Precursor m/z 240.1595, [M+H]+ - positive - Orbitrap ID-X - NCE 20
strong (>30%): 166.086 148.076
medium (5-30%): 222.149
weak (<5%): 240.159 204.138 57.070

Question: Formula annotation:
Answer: C13H21NO3
Question: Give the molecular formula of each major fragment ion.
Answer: 222.149 C13H20NO2+, 166.086 C9H12NO2+, 148.076 C9H10NO+, 57.070 C4H9+
Question: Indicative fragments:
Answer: 57.070 = butyl cation
Question: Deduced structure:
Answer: CC(C)(C)NCC(O)c1ccc(O)c(CO)c1
Question: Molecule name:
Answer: Salbutamol
